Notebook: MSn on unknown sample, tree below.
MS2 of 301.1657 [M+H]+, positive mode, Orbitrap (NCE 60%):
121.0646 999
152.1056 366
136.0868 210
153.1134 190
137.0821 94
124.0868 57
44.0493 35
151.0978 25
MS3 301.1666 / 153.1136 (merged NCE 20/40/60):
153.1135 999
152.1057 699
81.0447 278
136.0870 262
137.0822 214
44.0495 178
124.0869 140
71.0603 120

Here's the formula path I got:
C16H21N4O2+, minus C9H8O2 gives C7H13N4+
FORMULA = C16H20N4O2
SMILES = COc1ccc(CC(=O)NCc2ccnc(N(C)C)n2)cc1
